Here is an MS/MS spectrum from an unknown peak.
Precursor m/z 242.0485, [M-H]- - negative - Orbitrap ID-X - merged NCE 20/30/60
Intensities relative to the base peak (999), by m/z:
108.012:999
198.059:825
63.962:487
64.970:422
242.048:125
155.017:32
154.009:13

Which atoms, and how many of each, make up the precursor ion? C10H12NO4S-. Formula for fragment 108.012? C2H6NO2S-. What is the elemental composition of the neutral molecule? C10H13NO4S. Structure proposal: Cc1ccc(S(=O)(=O)N(C)C)cc1C(=O)O.
